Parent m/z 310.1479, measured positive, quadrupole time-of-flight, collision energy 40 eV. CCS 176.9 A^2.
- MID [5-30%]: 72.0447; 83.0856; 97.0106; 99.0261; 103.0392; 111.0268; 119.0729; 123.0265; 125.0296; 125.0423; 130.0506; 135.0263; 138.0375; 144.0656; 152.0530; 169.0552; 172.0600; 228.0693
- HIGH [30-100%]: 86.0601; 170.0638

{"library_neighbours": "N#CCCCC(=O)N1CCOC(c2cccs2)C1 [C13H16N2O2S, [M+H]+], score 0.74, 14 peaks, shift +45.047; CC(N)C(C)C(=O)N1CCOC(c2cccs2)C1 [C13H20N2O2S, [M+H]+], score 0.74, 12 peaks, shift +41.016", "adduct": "[M+H]+", "formula": "C16H23NO3S", "fragments": "170.0638 C8H12NOS+; 169.0552 C8H11NOS+; 152.0530 C8H10NS+; 125.0296 C6H7NS+; 111.0268 C6H7S+; 97.0106 C5H5S+; 86.0601 C4H8NO+; 72.0447 C3H6NO+", "rdbe": "6", "name": "2-(cyclohexyloxy)-1-[2-(thiophen-2-yl)morpholin-4-yl]ethan-1-one", "smiles": "O=C(COC1CCCCC1)N1CCOC(c2cccs2)C1"}
